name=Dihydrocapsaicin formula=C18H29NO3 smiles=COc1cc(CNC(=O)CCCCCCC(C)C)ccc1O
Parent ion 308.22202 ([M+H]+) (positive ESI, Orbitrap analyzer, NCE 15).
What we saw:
peak_mz	I	ion
137.05959	100	C8H9O2+
184.16983	9	C11H22NO+
